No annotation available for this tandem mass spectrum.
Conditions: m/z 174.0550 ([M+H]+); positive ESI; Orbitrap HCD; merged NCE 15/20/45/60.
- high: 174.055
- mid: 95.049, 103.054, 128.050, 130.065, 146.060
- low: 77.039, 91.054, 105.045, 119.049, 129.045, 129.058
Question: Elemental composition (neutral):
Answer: C10H7NO2
Question: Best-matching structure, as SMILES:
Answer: O=C(O)c1cnc2ccccc2c1
Question: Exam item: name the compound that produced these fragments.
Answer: Quinoline-3-carboxylic acid
Question: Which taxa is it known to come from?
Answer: Portulaca oleracea
